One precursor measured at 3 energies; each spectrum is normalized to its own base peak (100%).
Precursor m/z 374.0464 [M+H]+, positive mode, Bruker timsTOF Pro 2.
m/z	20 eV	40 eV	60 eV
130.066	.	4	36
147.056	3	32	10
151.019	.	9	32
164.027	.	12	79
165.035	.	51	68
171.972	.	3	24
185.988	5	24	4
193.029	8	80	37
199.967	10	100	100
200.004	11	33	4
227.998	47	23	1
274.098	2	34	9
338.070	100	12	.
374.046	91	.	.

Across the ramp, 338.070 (C18H13ClN3O2+) is the base peak at the low end and 199.967 (C8H4Cl2NO+) at the high end.
Question: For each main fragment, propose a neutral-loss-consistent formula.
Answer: 338.070 C18H13ClN3O2+, 274.098 C17H12N3O+, 227.998 C10H8Cl2NO+, 200.004 C9H8Cl2N+, 199.967 C8H4Cl2NO+, 185.988 C8H6Cl2N+, 171.972 C7H4Cl2N+, 164.027 C9H7ClN+
Question: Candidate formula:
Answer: C18H13Cl2N3O2
Question: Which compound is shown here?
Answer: 6,8-dichloro-1-[5-(pyridin-3-yl)-1,2-oxazole-3-carbonyl]-1,2,3,4-tetrahydroquinoline
Question: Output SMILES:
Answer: O=C(c1cc(-c2cccnc2)on1)N1CCCc2cc(Cl)cc(Cl)c21
